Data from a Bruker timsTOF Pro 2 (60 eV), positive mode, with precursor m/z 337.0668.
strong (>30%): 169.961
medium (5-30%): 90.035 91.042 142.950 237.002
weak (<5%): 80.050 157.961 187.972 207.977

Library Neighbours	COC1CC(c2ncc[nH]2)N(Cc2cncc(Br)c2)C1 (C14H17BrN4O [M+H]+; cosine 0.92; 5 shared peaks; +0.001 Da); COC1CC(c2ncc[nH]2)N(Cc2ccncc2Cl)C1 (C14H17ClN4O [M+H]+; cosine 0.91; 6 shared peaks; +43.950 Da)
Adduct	[M+H]+
Formula	C14H17BrN4O
Smiles	COC1CC(c2ncc[nH]2)N(Cc2ccc(Br)cn2)C1
